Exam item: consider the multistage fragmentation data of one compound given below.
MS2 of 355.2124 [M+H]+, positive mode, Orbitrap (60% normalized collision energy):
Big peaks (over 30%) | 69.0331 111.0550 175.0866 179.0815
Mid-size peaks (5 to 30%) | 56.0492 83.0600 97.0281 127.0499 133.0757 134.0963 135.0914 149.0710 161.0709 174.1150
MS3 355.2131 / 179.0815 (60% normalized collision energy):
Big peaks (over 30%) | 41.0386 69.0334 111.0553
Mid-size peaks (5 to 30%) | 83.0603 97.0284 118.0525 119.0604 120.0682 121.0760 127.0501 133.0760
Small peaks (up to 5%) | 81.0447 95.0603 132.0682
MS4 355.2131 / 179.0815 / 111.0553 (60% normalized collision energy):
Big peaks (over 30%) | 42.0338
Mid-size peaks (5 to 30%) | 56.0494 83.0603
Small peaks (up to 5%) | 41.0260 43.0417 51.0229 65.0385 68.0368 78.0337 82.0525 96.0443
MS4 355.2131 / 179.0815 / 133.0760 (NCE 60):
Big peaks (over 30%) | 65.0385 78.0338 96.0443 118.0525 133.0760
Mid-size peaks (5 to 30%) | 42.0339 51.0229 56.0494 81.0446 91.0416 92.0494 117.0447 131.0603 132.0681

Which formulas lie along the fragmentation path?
C20H27N4O2+, minus C11H16N2 gives C9H11N2O2+, minus C4H4O gives C5H7N2O+
C20H27N4O2+, minus C11H16N2 gives C9H11N2O2+, minus CH2O2 gives C8H9N2+
What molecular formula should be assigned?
C20H26N4O2
Assigned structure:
Cn1ccnc1C1OCCC1C(=O)N1CCCN(c2ccccc2)CC1
